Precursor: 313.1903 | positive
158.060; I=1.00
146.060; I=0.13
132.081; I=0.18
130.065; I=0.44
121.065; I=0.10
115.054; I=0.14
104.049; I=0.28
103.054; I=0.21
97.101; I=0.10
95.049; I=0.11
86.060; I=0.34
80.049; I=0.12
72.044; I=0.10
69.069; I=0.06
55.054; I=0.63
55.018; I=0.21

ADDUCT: [M+H]+
CANDIDATE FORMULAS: C9H22F2N8O2 (-1.1 ppm), C14H24F4N2O (+1.8 ppm), C19H24N2O2 (-2.4 ppm), C12H21FN8O (+2.5 ppm), C13H29ClN2O4 (+4.6 ppm); 12 CHNOPSFCl formulas within 5 ppm
FORMULA: C19H24N2O2
SMILES: C1CCCCC1CNC(=O)CCc1conc1-c1ccccc1
NAME: N-(CYCLOHEXYLMETHYL)-3-(3-PHENYL-1,2-OXAZOL-4-YL)PROPANAMIDE
INSTRUMENT: Orbitrap ID-X
COLLISION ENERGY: 60% (normalized)
